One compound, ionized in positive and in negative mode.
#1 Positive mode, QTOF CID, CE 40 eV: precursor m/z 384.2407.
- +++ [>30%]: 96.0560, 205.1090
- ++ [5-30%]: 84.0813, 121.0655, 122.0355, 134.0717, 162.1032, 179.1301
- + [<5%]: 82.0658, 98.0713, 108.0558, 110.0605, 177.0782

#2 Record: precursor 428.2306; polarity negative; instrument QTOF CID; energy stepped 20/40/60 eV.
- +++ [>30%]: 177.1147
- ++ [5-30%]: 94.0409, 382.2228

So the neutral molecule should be 383.2334 from 384.2407 as [M+H]+; 383.2324 from 428.2306 as [M+HCOO]-.
Formula: C21H29N5O2
Fragments: from the [M+H]+ precursor, 205.1090 C10H13N4O+; 179.1301 C9H15N4+; 162.1032 C9H12N3+; 96.0560 C4H6N3+; 84.0813 C5H10N+
Smiles: C1CN(C(=O)NC(C)CCc2ccc(OC)cc2)CCC1Nc1cccnn1
Name: N-[4-(4-methoxyphenyl)butan-2-yl]-4-[(pyridazin-3-yl)amino]piperidine-1-carboxamide
